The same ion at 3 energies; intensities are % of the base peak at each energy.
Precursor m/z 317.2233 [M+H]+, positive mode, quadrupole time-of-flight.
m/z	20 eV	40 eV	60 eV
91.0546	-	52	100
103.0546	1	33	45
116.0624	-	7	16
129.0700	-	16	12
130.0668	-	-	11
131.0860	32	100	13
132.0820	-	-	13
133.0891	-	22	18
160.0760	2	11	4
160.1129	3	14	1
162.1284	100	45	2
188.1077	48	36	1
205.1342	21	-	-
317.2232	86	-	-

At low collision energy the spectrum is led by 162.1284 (C11H16N+); at high energy, 91.0546 (C7H7+) takes over.
1. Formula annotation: C19H28N2O2
2. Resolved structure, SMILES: CN(CC1(c2ccccc2)CC1)C(=O)NC1CCCC1CCO
3. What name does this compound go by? 1-[2-(2-hydroxyethyl)cyclopentyl]-3-methyl-3-[(1-phenylcyclopropyl)methyl]urea
